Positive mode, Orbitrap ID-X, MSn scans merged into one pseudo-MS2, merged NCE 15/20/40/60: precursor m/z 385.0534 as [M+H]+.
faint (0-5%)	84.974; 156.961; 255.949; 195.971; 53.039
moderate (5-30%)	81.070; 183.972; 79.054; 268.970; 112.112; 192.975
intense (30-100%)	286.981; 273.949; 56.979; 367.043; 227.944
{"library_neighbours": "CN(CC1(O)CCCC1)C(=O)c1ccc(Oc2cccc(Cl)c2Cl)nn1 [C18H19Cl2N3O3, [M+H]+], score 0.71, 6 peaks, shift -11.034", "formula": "C17H18Cl2N2O2S", "neutral_losses": "H2O (water) to 367.043", "groups": "amide; alcohol; benzene ring; thiazole; aryl chloride", "smiles": "CN(CC1(O)CCCC1)C(=O)c1csc(-c2ccc(Cl)cc2Cl)n1"}
